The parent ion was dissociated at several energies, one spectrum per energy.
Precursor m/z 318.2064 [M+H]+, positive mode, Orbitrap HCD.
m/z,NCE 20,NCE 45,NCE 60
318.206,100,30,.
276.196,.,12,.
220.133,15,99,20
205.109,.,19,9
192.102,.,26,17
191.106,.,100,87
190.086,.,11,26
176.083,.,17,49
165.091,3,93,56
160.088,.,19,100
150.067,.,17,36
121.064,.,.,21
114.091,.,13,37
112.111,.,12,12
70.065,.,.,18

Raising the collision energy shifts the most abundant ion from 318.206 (C19H28NO3+) to 160.088 (C11H12O+).
{"fragments": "276.196 C17H26NO2+, 220.133 C13H18NO2+, 205.109 C12H15NO2+, 192.102 C11H14NO2+, 191.106 C12H15O2+, 190.086 C11H12NO2+, 176.083 C11H12O2+, 165.091 C10H13O2+", "formula": "C19H27NO3", "smiles": "CCCCC1CN2CCc3cc(OC)c(OC)cc3C2CC1=O"}
